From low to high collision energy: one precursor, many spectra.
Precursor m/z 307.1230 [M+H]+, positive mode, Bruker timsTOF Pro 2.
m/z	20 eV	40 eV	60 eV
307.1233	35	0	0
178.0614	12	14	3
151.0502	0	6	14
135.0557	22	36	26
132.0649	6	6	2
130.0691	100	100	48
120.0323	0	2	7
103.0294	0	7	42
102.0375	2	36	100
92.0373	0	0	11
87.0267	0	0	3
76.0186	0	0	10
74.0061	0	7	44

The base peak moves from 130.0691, C6H12NS+, at the lowest energy to 102.0375, C4H8NS+, at the highest.
Identify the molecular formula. C14H18N4O2S
Annotation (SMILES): COc1cc(-c2noc(C(C)N3CCSCC3)n2)ccn1
